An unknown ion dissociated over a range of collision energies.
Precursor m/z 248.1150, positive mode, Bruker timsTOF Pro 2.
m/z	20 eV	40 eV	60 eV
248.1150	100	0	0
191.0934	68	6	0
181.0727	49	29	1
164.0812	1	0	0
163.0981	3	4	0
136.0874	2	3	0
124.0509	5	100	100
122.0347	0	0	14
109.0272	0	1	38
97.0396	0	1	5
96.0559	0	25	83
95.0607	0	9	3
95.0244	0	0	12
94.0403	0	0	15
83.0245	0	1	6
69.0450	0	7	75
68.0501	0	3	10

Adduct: [M+H]+
Formula: C11H13N5O2
Smiles: Cn1c(=O)c2c(ncn2CCCC#N)n(C)c1=O
